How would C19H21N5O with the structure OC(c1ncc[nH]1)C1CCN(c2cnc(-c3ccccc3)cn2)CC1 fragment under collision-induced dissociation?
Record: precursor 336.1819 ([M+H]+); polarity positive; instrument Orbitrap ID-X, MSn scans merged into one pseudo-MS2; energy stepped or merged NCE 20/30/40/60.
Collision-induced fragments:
336.1819 243 C19H22N5O+
268.1446 999 C16H18N3O+
250.1340 187 C16H16N3+
236.1184 380 C15H14N3+
184.0870 228 C11H10N3+
171.0791 104 C10H9N3+
157.0760 150 C10H9N2+
147.0916 483 C9H11N2+
135.0917 215 C8H11N2+
132.0681 111 C8H8N2+
103.0542 161
69.0447 153 C3H5N2+
